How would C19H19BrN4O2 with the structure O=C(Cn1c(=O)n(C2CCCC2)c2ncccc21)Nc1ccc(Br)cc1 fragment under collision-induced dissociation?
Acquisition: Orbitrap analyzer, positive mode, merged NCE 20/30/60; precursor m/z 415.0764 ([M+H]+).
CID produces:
78.033 = 2.2
120.055 = 2.3
148.050 = 100.0
176.045 = 60.0
216.113 = 2.3
347.013 = 16.4
415.077 = 30.5
